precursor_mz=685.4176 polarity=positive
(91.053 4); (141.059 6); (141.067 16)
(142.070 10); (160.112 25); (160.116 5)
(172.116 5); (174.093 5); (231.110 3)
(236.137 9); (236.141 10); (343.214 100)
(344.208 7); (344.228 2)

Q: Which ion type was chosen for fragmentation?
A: [2M+H]+
Q: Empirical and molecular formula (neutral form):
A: C19H26N4O2
Q: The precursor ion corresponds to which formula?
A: C38H53N8O4+
Q: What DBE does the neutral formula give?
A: 9
Q: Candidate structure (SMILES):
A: CN(CC1CCN(Cc2ccccc2)C1)c1cc(=O)n(C)c(=O)n1C
Q: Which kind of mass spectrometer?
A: Bruker timsTOF Pro 2
Q: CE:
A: 40 eV
Q: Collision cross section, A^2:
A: 248.1
